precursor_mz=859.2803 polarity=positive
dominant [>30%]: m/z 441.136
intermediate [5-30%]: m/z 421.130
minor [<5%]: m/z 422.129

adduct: [2M+Na]+
neutral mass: 418.1453
formula: C20H20F2N4O4
instrument: Bruker timsTOF Pro 2
collision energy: 40 eV
ccs: 285.2
